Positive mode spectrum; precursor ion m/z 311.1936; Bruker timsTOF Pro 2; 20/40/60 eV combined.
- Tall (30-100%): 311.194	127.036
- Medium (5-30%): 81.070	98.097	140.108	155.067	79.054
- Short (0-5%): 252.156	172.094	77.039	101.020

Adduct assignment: [M+H]+
Which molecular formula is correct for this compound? C17H24F2N2O
Which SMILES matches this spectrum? CC(=O)NC1CCC(NCC(C)c2ccc(F)c(F)c2)CC1
